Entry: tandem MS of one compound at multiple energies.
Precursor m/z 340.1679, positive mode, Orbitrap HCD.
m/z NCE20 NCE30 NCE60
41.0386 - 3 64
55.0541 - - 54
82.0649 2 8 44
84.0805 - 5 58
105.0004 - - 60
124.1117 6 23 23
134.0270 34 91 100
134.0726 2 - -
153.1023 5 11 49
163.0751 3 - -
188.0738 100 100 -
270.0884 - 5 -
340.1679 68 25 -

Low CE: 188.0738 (C8H14NO2S+) most intense. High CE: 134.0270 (C4H8NO2S+) most intense.
{"adduct": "[M+H]+", "fragments": "188.0738 C8H14NO2S+; 153.1023 C8H13N2O+; 134.0270 C4H8NO2S+; 105.0004 C3H5O2S+; 84.0805 C5H10N+; 82.0649 C5H8N+; 55.0541 C4H7+; 41.0386 C3H5+", "formula": "C16H25N3O3S", "smiles": "c1cc(C(C)(C)C)nnc1OCC1CCN(S(=O)(=O)C2CC2)C1"}
